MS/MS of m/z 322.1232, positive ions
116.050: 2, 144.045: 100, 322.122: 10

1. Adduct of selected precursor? [M+H]+
2. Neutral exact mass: 321.1147
3. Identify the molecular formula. C15H19N3O3S
4. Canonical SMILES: CC1CN(C(=O)c2ccc3[nH]ccc3c2)CCN1S(C)(=O)=O
5. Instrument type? Bruker timsTOF Pro 2
6. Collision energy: 20 eV
7. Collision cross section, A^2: 170.8
